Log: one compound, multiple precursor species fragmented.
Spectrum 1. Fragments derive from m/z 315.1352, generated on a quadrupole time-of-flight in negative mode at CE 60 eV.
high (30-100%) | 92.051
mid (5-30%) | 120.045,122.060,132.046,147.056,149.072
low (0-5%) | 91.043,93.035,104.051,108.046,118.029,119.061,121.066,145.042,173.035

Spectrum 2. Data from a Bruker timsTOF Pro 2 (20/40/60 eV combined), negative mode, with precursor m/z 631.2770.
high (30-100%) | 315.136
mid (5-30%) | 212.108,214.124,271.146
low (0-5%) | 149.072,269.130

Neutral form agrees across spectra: 316.1425 from 315.1352 as [M-H]-, 316.1421 from 631.2770 as [2M-H]-.
Q: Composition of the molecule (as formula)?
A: C17H20N2O4
Q: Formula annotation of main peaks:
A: from the [M-H]- precursor, 147.056 C8H7N2O-, 132.046 C8H6NO-, 122.060 C7H8NO-, 120.045 C7H6NO-, 92.051 C6H6N-
Q: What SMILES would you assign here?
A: O=C(O)CNC(=O)c1ccc(NC(=O)CC2=CCCCC2)cc1
